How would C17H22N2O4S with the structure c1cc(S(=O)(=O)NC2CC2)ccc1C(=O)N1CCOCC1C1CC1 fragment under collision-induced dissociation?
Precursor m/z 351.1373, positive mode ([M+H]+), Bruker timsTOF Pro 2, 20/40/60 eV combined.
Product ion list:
strong (>30%): 104.0265 [C7H4O+] 147.0691 [C9H9NO+] 224.0387 [C10H10NO3S+] 267.0806 [C12H15N2O3S+] 351.1376 [C17H23N2O4S+]
medium (5-30%): 115.0552 117.0585 [C8H7N+] 121.0293 [C7H5O2+] 160.0768 [C10H10NO+] 231.1264 [C14H17NO2+] 268.0751
weak (<5%): 145.0532 [C9H7NO+]
